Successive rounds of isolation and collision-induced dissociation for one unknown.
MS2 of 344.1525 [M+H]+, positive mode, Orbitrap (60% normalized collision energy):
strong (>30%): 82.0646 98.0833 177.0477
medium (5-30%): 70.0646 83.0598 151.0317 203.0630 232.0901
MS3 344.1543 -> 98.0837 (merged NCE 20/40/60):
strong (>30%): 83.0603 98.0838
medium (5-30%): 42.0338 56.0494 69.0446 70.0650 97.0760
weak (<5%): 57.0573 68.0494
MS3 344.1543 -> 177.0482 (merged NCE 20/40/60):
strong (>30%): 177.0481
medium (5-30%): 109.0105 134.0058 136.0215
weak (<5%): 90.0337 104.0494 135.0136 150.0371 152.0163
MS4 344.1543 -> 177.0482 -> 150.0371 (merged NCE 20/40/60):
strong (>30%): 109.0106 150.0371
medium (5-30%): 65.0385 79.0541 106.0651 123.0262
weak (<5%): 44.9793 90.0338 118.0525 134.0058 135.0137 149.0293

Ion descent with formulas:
C17H22N5OS+ -(C12H12N3OS)-> C5H10N2+
C17H22N5OS+ -(C8H13N3O)-> C9H9N2S+ -(CHN)-> C8H8NS+
{"formula": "C17H21N5OS", "name": "3-(4-{[3-(propan-2-yl)-1,2,4-oxadiazol-5-yl]methyl}piperazin-1-yl)-1,2-benzothiazole", "smiles": "CC(C)c1noc(CN2CCN(c3nsc4ccccc34)CC2)n1"}
